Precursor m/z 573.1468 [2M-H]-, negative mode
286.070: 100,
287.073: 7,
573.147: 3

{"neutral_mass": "287.0769", "formula": "C13H12F3NO3", "instrument": "Bruker timsTOF Pro 2", "collision_energy": "20 eV", "ccs": "281.5"}
